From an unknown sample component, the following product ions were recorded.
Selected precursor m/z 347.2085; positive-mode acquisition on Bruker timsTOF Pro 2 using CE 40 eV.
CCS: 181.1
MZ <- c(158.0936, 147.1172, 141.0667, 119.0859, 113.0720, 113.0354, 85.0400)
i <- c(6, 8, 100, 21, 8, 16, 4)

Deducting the [M+H]+ adduct from the precursor gives 347.2085 - 1.0073 = 346.2012 Da.
Candidate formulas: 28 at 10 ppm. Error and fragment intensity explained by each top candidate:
C15H27FN4O4 -1.2 ppm, 100%
C18H26N4O3 +2.1 ppm, 100%
C16H31N2O4P -2.7 ppm, 100%
C12H27N8O2P +5.1 ppm, 100%
C11H23FN10O2 +6.6 ppm, 100%
Coverage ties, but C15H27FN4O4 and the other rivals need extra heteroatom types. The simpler C18H26N4O3 is right (+2.1 ppm; RDBE 8).
The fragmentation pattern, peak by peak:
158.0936 C6H12N3O2+, loss of C12H15NO
147.1172 C11H15+, loss of C7H12N4O3
141.0667 C6H9N2O2+, loss of C12H18N2O
119.0859 C9H11+, loss of C9H16N4O3
113.0720 C5H9N2O+, loss of C13H18N2O2
113.0354 C4H5N2O2+, loss of C14H22N2O
85.0400 C3H5N2O+, loss of C15H22N2O2
Interpreted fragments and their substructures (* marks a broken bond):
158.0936 *NCCCN1C(=O)CNC1=O
147.1172 *C(C)Cc1ccc(C)cc1C
141.0667 *CCCN1C(=O)CNC1=O
119.0859 *Cc1ccc(C)cc1C
So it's Cc1ccc(CC(C)NC(=O)NCCCN2C(=O)CNC2=O)c(C)c1, which fits C18H26N4O3.
